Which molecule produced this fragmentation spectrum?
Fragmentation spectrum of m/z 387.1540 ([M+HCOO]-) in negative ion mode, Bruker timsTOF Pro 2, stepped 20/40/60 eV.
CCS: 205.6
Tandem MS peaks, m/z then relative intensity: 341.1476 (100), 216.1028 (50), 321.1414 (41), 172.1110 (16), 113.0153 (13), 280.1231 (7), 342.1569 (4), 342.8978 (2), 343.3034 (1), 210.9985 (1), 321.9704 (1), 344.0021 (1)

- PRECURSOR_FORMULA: C18H22F3N2O4-
- Fragment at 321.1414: C17H19F2N2O2-
- Which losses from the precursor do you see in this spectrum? CH2O2 (formic acid from the adduct) to 341.1476
- Top-ranked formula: C17H21F3N2O2
- Unsaturation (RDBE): 7
- Groups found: amide, benzene ring, trifluoromethyl
- Tentative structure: CC(C)(C)c1ccc(C(=O)NCC(=O)N2CCC2C(F)(F)F)cc1
